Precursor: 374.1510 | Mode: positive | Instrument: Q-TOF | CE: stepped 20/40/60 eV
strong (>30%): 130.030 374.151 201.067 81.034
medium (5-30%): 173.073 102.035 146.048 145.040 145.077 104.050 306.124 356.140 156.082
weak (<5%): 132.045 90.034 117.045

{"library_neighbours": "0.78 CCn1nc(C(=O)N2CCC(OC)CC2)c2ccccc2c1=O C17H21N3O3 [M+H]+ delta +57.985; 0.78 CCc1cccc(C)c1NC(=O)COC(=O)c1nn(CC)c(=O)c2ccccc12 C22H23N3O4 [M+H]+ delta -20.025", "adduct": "[M+H]+", "candidate_formulas": "C22H19N3O3 (+2.9 ppm), C17H25FNO5P (-4.6 ppm), C17H28ClN3S2 (+6.4 ppm), C15H24FN5OS2 (+8.3 ppm), C20H18F3N3O (+9.5 ppm); 88 CHNOPSFCl formulas within 10 ppm", "formula": "C22H19N3O3", "precursor_ion": "C22H20N3O3+", "rdbe": "15", "smiles": "CCn1nc(C(=O)N(Cc2ccco2)c2ccccc2)c2ccccc2c1=O"}
